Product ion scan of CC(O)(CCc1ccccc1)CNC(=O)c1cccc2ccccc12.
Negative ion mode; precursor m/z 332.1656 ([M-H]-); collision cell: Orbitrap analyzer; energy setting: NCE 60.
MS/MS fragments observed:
abundant (30-100%): [41.998, 182.060]
less abundant (5-30%): [70.029, 98.024, 131.049]
